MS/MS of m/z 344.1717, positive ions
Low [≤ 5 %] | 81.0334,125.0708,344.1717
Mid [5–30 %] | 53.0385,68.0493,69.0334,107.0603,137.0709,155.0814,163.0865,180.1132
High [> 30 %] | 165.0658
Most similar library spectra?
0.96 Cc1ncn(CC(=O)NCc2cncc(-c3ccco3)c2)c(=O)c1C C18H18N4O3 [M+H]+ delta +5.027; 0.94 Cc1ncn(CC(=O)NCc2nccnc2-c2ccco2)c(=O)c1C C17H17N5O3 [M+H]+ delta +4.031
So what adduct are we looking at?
[M+H]+
Composition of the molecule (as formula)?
C17H21N5O3
SMILES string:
Cc1ncn(CC(=O)NCCn2nc(C3CC3)ccc2=O)c(=O)c1C
MS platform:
Orbitrap ID-X, MSn scans merged into one pseudo-MS2
Energy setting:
merged NCE 20/30/40/60
